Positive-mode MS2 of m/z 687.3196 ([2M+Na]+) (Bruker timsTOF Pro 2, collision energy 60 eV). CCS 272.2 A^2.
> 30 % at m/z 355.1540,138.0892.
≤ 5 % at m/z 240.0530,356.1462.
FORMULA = C17H21FN4O2
FRAGMENTS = 355.1540 C17H21FN4NaO2+; 138.0892 C6H13NNaO+
SMILES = C1CCC(C(C)O)N1C(=O)Nc1cc(-c2ccc(F)cc2)n(C)n1
NAME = (2S)-N-[5-(4-fluorophenyl)-1-methyl-1H-pyrazol-3-yl]-2-(1-hydroxyethyl)pyrrolidine-1-carboxamide
